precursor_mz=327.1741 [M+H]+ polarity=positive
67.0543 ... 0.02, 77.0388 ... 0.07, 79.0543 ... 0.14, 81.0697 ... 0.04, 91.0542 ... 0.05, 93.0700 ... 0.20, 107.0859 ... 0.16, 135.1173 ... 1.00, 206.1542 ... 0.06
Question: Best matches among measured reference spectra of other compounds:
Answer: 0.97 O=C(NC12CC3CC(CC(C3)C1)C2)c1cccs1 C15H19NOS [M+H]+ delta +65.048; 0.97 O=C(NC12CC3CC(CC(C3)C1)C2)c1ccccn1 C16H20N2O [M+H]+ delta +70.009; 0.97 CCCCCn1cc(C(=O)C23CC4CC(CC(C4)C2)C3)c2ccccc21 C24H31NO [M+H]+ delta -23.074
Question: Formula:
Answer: C16H26N2O3S
Question: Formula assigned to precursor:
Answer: C16H27N2O3S+
Question: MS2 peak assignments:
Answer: 206.1542 C13H20NO+, 135.1173 C10H15+, 107.0859 C8H11+, 93.0700 C7H9+, 79.0543 C6H7+
Question: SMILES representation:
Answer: O=C(NCCN1CCCS1(=O)=O)C12CC3CC(CC(C3)C1)C2
Question: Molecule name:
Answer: N-[2-(1,1-dioxo-1lambda6,2-thiazolidin-2-yl)ethyl]adamantane-1-carboxamide
Question: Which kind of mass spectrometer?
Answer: Bruker timsTOF Pro 2
Question: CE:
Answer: 60 eV
Question: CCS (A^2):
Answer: 174.8
